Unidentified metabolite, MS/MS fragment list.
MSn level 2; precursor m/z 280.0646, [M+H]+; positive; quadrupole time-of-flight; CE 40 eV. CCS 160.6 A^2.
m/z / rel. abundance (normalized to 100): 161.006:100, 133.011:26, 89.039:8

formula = C13H13NO4S
groups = carboxylic acid; amide; alcohol; benzene ring; thiophene
name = 3-[(1-benzothiophen-3-yl)formamido]-2-hydroxy-2-methylpropanoic acid
smiles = CC(O)(CNC(=O)c1csc2ccccc12)C(=O)O
